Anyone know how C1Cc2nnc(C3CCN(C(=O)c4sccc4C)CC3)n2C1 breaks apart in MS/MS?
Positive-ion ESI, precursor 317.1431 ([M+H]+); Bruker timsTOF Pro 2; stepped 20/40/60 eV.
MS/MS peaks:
strong (>30%): 125.006 [C6H5OS+] 317.144 [C16H21N4OS+]
medium (5-30%): 219.124 [C11H15N4O+] 97.011 [C5H5S+]
weak (<5%): 127.002 193.145 [C10H17N4+]
CCS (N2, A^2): 172.9
